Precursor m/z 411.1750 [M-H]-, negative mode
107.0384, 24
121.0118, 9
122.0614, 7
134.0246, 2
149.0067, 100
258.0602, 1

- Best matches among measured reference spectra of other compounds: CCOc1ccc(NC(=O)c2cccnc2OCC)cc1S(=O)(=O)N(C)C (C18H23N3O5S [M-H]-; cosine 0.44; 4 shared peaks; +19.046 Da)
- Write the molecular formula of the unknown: C23H28N2O3S
- Precursor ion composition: C23H27N2O3S-
- Identify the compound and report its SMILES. COc1cccc(NC(=O)c2ccccc2SCC(=O)NCC2CCCCC2)c1
- MS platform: Bruker timsTOF Pro 2
- CE: 60 eV
- CCS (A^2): 200.3
